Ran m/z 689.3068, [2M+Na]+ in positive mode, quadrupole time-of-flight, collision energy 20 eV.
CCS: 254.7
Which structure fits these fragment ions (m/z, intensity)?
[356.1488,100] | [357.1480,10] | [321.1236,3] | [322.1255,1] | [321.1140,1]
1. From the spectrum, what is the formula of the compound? C19H19N5O
2. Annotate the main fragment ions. 356.1488 C19H19N5NaO+
3. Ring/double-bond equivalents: 13
